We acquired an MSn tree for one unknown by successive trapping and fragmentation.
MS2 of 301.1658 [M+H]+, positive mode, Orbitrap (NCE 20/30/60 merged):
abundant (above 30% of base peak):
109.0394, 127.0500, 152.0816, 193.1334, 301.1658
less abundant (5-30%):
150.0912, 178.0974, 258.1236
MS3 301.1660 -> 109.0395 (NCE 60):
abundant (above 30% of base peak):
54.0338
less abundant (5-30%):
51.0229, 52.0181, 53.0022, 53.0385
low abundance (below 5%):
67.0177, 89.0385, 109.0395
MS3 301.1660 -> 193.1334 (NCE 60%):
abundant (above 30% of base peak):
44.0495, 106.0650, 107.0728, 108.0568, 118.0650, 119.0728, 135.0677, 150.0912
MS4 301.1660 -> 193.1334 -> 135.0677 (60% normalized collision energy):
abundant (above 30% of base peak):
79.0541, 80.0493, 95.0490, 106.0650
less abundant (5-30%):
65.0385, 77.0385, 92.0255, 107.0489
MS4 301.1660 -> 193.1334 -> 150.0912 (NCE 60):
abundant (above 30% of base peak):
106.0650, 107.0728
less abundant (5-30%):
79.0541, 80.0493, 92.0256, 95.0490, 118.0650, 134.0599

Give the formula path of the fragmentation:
C16H21N4O2+ -(C11H16N2O)-> C5H5N2O+
C16H21N4O2+ -(C5H4N2O)-> C11H17N2O+ -(C3H8N)-> C8H9NO+
C16H21N4O2+ -(C5H4N2O)-> C11H17N2O+ -(C2H5N)-> C9H12NO+
Neutral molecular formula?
C16H20N4O2
Enter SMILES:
COc1cccc(N2CCN(C(=O)c3[nH]ncc3C)CC2)c1
